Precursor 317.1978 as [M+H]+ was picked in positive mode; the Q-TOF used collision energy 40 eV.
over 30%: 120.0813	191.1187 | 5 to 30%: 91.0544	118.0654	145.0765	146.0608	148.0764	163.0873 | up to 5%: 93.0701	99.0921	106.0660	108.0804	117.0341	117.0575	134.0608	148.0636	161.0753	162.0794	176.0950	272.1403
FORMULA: C17H24N4O2
SMILES: CCCCc1noc(CNc2cc(C(=O)NCC)ccc2C)n1
